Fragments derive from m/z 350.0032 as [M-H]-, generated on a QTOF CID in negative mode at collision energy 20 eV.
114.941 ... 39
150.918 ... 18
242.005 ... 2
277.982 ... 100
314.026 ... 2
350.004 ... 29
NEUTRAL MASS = 351.0099
CANDIDATE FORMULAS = C12H7ClFN7OS (-0.2 ppm), C13H15Cl2NO4S (+1.7 ppm), C14H16Cl2FNS2 (+5.6 ppm), C8H6F5N3O7 (-6.0 ppm); 126 CHNOPSFCl formulas within 10 ppm
FORMULA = C13H15Cl2NO4S
NAME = 3-[1-(2,5-dichlorothiophen-3-yl)-N-(oxan-4-yl)formamido]propanoic acid
SMILES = N(CCC(=O)O)(C(=O)c1cc(Cl)sc1Cl)C1CCOCC1
